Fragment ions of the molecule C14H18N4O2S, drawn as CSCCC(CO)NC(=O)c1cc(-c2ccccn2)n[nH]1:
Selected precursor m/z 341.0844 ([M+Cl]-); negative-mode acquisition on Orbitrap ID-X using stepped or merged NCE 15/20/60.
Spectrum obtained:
mass: [41.9980, 46.9955, 144.0559, 305.1079, 341.0843]
abundance: [5, 4, 41, 100, 6]
label: ["CNO-", "CH3S-", null, "C14H17N4O2S-", null]
